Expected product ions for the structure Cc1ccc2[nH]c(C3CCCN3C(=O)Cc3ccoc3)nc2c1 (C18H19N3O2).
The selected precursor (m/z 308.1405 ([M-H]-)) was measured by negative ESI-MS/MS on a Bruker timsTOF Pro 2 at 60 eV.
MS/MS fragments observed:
130.054 10 C8H6N2-
131.062 100 C8H7N2-
145.077 21 C9H9N2-
156.057 89 C9H6N3-
171.093 9 C11H11N2-
172.088 37 C10H10N3-
198.104 9 C12H12N3-
200.119 13 C12H14N3-
